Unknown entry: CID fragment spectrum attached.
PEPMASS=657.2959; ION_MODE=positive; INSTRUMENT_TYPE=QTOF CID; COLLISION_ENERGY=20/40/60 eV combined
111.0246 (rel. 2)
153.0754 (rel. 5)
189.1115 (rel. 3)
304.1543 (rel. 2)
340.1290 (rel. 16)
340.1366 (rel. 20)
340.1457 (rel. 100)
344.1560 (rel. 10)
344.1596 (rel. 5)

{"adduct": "[2M+Na]+", "formula": "C17H20FN3O2", "rdbe": "9", "smiles": "c1(C)cc(C)n(CC(=O)N2CC(O)CC2c2cccc(F)c2)n1"}
